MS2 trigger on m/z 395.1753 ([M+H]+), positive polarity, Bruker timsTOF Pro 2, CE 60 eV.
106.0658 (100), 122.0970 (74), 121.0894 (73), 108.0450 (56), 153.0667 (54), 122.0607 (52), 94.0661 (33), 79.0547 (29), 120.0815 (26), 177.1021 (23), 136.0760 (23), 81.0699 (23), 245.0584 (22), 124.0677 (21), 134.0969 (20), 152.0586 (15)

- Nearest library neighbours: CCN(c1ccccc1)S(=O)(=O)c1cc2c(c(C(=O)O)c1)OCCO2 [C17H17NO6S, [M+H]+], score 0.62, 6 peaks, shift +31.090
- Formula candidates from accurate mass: C18H26N4O4S (+1.4 ppm), C17H28ClFN2O5 (+2.4 ppm), C21H28FO4P (-7.4 ppm), C15H22N8O5 (-8.4 ppm); 109 CHNOPSFCl formulas within 10 ppm
- what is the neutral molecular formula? C18H26N4O4S
- Translate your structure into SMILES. CNC(=O)C1CCS(=O)(=O)C12CN(C(=O)NCC(C)(C)c1ccncc1)C2
